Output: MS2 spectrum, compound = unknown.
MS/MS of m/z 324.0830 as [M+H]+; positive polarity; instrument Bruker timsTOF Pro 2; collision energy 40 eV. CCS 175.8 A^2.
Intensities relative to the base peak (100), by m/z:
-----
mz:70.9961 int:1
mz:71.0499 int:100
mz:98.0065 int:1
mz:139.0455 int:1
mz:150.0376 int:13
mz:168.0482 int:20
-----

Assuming [M+H]+, subtracting the adduct gives 324.0830 - 1.0073 = 323.0757 Da for the neutral.
Mass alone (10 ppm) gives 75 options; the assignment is C16H18ClNO2S, error +3.2 ppm, RDBE 8.
Fragment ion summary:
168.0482 C8H10NOS+, loss of C8H9ClO
150.0376 C8H8NS+, loss of C8H11ClO2
71.0499 C4H7O+, loss of C12H12ClNOS
Annotation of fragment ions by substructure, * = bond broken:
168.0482 *Cc1csc(C2CCCO2)n1
71.0499 *C1CCCO1
Final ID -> CCc1cc(OCc2csc(C3CCCO3)n2)ccc1Cl | C16H18ClNO2S
